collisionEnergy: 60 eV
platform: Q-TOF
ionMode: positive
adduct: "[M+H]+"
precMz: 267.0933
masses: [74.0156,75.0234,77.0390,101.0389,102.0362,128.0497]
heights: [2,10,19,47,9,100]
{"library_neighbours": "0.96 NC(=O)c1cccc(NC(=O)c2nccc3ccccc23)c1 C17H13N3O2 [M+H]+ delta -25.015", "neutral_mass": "266.0855", "formula": "C16H11FN2O", "fragments": "128.0497 C9H6N+; 77.0390 C6H5+; 75.0234 C6H3+", "diagnostic_ions": "77.0390 = phenyl", "smiles": "O=C(Nc1ccc(F)cc1)c1nccc2ccccc12"}
